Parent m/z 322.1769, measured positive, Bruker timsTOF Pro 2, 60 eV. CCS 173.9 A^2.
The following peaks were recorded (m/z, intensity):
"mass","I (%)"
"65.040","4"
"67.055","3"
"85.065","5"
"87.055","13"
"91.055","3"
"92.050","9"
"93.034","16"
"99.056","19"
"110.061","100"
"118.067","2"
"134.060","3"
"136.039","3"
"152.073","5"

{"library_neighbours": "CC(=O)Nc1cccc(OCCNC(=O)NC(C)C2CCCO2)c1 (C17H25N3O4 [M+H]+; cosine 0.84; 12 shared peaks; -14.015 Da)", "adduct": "[M+H]+", "formula": "C16H23N3O4", "fragments": "110.061 C6H8NO+; 99.056 C4H7N2O+; 93.034 C6H5O+", "smiles": "CC(=O)Nc1cccc(OCCNC(=O)NC2CCOCC2)c1"}
